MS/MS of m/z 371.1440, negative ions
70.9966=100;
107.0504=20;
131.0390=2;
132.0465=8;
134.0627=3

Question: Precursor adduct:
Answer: [M-H]-
Question: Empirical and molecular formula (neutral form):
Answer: C20H24N2O3S
Question: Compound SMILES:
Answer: O1CCC(NC(=O)c2sc(C3CCCOC3)nc2C)c2cccc(C)c21
Question: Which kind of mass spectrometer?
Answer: Bruker timsTOF Pro 2
Question: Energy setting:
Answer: 60 eV
Question: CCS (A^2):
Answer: 201.2
